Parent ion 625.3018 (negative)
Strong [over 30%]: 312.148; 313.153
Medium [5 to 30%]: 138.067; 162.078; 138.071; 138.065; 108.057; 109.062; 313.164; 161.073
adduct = [2M-H]-
formula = C16H19N5O2
precursor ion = C32H37N10O4-
smiles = O=C(NCC1CCOC1c1ncn[nH]1)c1cccnc1C1CC1
instrument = Bruker timsTOF Pro 2
collision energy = 60 eV
ccs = 247.7
